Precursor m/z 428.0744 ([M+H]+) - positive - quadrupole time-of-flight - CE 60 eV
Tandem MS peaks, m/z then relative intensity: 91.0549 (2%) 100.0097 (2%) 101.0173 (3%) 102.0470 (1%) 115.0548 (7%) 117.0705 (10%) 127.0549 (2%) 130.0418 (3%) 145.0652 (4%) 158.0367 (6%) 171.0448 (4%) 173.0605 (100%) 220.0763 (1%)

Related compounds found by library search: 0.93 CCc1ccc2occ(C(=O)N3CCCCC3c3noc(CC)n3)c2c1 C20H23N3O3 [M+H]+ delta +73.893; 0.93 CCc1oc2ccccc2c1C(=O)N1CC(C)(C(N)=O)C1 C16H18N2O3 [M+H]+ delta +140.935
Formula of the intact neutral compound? C20H17N3O4S2
Main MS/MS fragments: 173.0605 C11H9O2+, 117.0705 C9H9+, 115.0548 C9H7+
Mass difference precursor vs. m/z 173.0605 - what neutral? C9H9N3O2S2
Output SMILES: CCc1oc2ccccc2c1C(=O)Nc1ccc(S(=O)(=O)Nc2nccs2)cc1
